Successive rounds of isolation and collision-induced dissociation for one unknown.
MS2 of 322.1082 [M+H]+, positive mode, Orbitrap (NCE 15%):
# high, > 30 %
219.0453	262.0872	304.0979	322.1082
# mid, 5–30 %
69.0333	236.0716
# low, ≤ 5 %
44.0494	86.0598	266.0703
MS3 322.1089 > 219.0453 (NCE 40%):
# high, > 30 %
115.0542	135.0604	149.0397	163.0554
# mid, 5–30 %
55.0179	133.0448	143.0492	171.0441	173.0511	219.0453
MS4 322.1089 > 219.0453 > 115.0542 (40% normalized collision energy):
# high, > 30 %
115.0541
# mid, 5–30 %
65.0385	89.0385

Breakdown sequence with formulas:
C16H17FNO5+ -(C4H9NO2)-> C12H8FO3+
{"formula": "C16H16FNO5", "smiles": "CC(CC(=O)O)NC(=O)c1ccc(COc2ccc(F)cc2)o1"}
